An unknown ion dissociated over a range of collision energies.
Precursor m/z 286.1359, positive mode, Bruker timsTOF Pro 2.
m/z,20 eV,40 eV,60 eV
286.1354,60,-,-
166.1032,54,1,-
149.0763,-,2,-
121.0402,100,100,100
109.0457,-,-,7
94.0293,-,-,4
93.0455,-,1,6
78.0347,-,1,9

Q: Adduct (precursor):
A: [M+H]+
Q: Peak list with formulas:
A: 166.1032 C10H13FN+, 121.0402 C6H5N2O+
Q: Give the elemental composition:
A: C16H16FN3O
Q: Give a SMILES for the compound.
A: O=C(Nc1cccnc1)N1CCC(c2cccc(F)c2)C1
